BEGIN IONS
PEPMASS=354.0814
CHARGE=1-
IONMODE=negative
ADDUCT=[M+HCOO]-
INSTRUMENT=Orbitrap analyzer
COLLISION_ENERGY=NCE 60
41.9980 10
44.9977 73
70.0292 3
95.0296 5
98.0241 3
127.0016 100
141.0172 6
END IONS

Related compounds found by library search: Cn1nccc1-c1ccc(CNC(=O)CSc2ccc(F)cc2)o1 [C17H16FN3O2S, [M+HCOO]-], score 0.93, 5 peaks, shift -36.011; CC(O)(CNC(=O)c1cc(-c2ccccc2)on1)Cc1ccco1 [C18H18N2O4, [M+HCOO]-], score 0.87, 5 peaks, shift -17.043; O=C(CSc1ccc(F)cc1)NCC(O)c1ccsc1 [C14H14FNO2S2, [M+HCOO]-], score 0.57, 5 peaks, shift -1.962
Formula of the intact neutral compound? C15H16FNO3S
Which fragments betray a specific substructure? 41.9980 = cyanate
Which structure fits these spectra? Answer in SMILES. CC(O)(CNC(=O)CSc1ccc(F)cc1)c1ccco1
